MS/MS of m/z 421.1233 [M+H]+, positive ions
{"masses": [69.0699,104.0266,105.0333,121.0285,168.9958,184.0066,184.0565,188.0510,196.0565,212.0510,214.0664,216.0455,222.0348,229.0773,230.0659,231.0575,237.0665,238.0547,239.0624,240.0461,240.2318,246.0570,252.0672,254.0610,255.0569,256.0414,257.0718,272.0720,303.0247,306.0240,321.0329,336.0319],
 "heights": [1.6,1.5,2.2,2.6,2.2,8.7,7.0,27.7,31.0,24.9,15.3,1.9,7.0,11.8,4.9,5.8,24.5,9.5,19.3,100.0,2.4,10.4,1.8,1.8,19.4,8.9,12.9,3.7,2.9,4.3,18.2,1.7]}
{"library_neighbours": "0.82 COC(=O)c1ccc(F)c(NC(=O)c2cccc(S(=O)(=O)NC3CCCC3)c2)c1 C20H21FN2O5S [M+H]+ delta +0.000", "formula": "C20H21FN2O5S", "fragments": "240.0461 C14H7FNO2+; 212.0510 C13H7FNO+; 196.0565 C13H7FN+", "groups": "ester, amide, methoxy, sulfonamide, benzene ring, aryl fluoride", "smiles": "COC(=O)c1cc(NC(=O)c2cccc(S(=O)(=O)NC3CCCC3)c2)ccc1F", "instrument": "Bruker timsTOF Pro 2", "collision_energy": "40 eV", "ccs": "187.2"}
